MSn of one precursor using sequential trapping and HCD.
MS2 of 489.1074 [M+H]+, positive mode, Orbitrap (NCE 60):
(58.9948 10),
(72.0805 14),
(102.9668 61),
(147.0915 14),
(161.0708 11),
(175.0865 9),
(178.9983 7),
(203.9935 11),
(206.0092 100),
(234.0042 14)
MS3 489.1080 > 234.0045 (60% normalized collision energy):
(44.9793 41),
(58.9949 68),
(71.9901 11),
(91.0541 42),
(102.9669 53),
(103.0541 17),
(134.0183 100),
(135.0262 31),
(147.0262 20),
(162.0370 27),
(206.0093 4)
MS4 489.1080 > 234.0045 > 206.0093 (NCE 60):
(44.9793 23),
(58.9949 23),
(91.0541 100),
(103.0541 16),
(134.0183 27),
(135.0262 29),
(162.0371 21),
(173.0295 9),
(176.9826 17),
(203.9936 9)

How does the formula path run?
C22H25N4O3S3+ -(C11H17N3O2S)-> C11H8NOS2+ -(CO)-> C10H8NS2+
Question: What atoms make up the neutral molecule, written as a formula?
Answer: C22H24N4O3S3
Question: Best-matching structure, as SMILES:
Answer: CS(=O)(=O)N1CCN(c2ccccc2NC(=O)CSc2nc(-c3ccccc3)cs2)CC1
